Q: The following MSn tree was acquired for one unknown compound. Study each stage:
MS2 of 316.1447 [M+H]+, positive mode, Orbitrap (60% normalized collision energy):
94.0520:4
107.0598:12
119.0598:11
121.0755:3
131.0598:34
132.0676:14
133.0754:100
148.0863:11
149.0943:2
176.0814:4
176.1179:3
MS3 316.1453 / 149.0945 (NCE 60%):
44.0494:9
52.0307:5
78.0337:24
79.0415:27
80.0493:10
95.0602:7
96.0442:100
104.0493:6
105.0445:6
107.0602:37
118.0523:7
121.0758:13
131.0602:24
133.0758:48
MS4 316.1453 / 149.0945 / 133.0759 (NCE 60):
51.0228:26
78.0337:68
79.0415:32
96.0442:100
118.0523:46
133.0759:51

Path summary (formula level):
C17H19FN3O2+, minus C9H8FO2 gives C8H11N3+, minus H2N gives C8H9N2+
Formula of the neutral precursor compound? C17H18FN3O2. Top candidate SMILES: CC(Oc1ccccc1F)C(=O)NC1CN(c2ccccn2)C1.
